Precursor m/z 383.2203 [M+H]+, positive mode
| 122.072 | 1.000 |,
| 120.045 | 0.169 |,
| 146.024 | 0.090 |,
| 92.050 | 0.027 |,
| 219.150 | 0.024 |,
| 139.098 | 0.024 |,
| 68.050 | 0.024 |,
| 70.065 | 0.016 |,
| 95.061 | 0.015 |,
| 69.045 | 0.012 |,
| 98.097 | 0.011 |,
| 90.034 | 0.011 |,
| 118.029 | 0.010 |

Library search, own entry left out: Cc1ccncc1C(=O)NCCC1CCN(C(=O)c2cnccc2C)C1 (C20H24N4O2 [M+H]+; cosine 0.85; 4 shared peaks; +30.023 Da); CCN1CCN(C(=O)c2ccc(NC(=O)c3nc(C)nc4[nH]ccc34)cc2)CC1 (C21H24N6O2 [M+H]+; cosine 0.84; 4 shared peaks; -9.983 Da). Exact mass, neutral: 382.2117. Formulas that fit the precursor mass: C11H28FN10O2P (+3.1 ppm), C20H26N6O2 (+3.4 ppm), C15H27ClN10 (+5.6 ppm), C12H25F3N10O (-9.1 ppm), C21H35O2PS (+9.1 ppm); 57 CHNOPSFCl formulas within 10 ppm. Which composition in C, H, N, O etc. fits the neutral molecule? C20H26N6O2. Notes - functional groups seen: amide; urea; benzene ring. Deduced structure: O=C(Nc1ccc(C(=O)N2CCCCCC2)cc1)NC1CCCn2ncnc21. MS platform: Bruker timsTOF Pro 2. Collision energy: 60 eV. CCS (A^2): 204.4.
